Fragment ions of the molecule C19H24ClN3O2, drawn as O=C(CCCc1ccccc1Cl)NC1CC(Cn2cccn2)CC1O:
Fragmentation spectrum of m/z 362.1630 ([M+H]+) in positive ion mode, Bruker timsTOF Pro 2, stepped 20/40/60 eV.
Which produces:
69.046 | 15; 77.039 | 15; 79.055 | 26; 89.039 | 2; 96.081 | 42; 97.065 | 5;
114.092 | 29; 125.016 | 55; 127.055 | 3; 128.062 | 5; 147.092 | 17; 163.031 | 3;
164.119 | 6; 165.103 | 7; 181.042 | 11; 182.130 | 18; 198.069 | 3; 294.126 | 12;
344.153 | 100; 362.163 | 52
Ion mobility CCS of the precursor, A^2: 181.2
